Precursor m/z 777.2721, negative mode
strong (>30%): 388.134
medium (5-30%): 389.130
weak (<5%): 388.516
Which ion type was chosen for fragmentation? [2M-H]-
Neutral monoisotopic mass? 389.1409
MolecularFormula: C19H23N3O4S
Number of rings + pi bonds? 10
MS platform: Bruker timsTOF Pro 2
Energy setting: 20 eV
Collision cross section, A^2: 270.7
